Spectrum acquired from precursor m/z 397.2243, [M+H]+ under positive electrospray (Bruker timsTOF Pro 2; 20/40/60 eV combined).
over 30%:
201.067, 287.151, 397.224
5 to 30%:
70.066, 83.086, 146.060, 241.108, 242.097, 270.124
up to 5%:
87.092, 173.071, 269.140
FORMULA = C22H28N4O3
SMILES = COc1ccc(-c2cc(C(=O)NC3CCN(C(=O)C4CCCCC4)C3)[nH]n2)cc1
NAME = N-(1-cyclohexanecarbonylpyrrolidin-3-yl)-3-(4-methoxyphenyl)-1H-pyrazole-5-carboxamide
